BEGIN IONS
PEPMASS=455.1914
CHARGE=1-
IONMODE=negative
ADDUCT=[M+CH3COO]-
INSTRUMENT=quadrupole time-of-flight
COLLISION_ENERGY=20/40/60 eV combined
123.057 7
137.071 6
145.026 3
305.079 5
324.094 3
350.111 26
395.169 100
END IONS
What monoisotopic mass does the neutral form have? 396.1773. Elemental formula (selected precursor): C21H26F3N4O4-. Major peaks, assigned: 395.169 C19H22F3N4O2-. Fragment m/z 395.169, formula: C19H22F3N4O2-. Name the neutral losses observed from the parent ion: C2H4O2 (acetic acid from the adduct) to 395.169. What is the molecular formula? C19H23F3N4O2. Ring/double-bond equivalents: 9. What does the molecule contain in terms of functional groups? amide; tertiary amine; benzene ring; trifluoromethyl. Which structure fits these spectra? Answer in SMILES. n1c(C)c(C)[nH]c(=O)c1C(=O)N(CCN(C)C)Cc1cccc(C(F)(F)F)c1.
